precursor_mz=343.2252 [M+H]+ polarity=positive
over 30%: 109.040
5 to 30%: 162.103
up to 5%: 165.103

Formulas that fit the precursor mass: C18H26N6O (+3.3 ppm), C22H30O3 (-4.6 ppm), C18H34N2S2 (+4.6 ppm); 25 CHNOPSFCl formulas within 10 ppm
Provide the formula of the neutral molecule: C18H26N6O
Main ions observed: 162.103 C9H12N3+; 109.040 C5H5N2O+
Predicted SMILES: Cc1c(C(=O)NC2CCCN(c3ncccn3)C2)cnn1C(C)(C)C
Compound: 1-tert-butyl-5-methyl-N-[1-(pyrimidin-2-yl)piperidin-3-yl]-1H-pyrazole-4-carboxamide
Instrument: Bruker timsTOF Pro 2
Energy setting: 40 eV
CCS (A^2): 186.8
